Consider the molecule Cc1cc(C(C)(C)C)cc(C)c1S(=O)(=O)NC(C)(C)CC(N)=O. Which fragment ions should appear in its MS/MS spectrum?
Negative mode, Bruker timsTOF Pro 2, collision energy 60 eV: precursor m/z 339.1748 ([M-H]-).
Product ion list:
Tall (> 30 %) at m/z 78.974 / 161.133 / 184.113 / 200.144 / 207.085 / 224.074 / 240.107.
Medium (5–30 %) at m/z 63.963 / 77.979 / 160.113 / 176.144 / 179.089 / 225.096 / 248.076 / 264.104 / 280.138.
